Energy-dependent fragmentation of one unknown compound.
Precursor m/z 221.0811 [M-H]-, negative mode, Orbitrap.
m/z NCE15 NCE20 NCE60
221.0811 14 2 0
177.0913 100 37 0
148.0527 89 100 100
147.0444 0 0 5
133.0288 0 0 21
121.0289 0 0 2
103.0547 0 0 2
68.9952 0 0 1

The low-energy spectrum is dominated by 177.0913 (C11H13O2-), the high-energy spectrum by 148.0527 (C9H8O2-).
{"formula": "C12H14O4", "smiles": "OC(=O)C1COc2ccc(OCC)cc2C1"}
